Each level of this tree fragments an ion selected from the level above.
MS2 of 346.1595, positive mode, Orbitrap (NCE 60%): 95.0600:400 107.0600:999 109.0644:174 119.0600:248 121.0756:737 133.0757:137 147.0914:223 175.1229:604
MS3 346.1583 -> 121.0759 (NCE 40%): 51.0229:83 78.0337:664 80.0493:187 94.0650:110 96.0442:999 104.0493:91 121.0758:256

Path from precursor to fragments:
C18H24N3O2S+ -(C11H15NO2S)-> C7H9N2+
adduct: [M+H]+
formula: C18H23N3O2S
smiles: Cc1cccc(S(=O)(=O)NCC2CCN(c3ccccn3)CC2)c1
